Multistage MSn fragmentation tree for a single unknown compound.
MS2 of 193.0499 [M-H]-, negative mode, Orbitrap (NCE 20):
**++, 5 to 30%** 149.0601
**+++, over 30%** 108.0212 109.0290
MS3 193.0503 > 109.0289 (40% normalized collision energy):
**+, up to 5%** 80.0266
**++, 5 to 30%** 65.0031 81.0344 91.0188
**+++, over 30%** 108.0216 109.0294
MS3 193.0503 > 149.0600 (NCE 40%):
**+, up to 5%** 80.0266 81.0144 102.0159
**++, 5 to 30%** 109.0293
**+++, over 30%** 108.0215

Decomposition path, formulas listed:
C10H9O4- -(C4H4O2)-> C6H5O2-
C10H9O4- -(CO2)-> C9H9O2-
{"formula": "C10H10O4", "smiles": "O=C(O)CC1COc2ccccc2O1"}
